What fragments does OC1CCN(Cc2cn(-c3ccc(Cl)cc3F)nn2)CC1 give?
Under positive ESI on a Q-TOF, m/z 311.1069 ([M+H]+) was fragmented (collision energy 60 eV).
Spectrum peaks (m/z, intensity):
<127.042, 100>, <126.034, 58>, <114.092, 39>, <99.024, 30>, <147.048, 28>, <100.022, 26>, <148.056, 22>, <128.991, 22>, <162.011, 19>, <154.041, 17>, <120.038, 17>, <156.001, 16>
